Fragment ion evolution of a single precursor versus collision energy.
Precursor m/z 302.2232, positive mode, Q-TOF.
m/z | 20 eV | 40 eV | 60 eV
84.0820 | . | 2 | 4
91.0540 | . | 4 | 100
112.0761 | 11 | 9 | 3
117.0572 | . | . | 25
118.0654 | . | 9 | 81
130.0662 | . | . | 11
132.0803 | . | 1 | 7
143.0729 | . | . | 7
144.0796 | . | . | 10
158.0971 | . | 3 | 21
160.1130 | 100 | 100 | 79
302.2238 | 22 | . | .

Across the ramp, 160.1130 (C11H14N+) is the base peak at the low end and 91.0540 (C7H7+) at the high end.
{"adduct": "[M+H]+", "fragments": "160.1130 C11H14N+, 158.0971 C11H12N+, 144.0796 C10H10N+, 130.0662 C9H8N+, 118.0654 C8H8N+, 117.0572 C8H7N+, 112.0761 C6H10NO+, 91.0540 C7H7+", "formula": "C18H27N3O", "smiles": "CN(Cc1ccccc1N1CCCC1)C(=O)C1CCNCC1"}
